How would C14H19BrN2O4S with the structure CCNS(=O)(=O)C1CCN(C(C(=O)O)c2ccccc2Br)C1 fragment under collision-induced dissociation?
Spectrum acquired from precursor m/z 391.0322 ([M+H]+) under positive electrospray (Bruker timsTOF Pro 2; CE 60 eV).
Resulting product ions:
(78.0467,14) "C6H6+", (106.0421,9) "C7H6O+", (130.0780,6), (134.0371,100) "C8H6O2+", (168.9657,18) "C7H6Br+", (195.9756,8) "C8H7BrN+", (236.0067,12) "C11H11BrN+"
Collision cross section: 173.7
